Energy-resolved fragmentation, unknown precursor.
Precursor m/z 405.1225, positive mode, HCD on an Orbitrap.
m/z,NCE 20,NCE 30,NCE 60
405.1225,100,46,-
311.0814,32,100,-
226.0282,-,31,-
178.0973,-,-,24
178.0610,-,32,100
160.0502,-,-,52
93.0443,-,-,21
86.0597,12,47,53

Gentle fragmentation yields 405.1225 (C18H21N4O5S+) as the main ion, while stronger fragmentation makes 178.0610 (C8H8N3O2+) the main ion.
adduct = [M+H]+
formula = C18H20N4O5S
smiles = O(CCn1nc2ccc(S(=O)(=O)N3CCOCC3)cn2c1=O)c1ccccc1
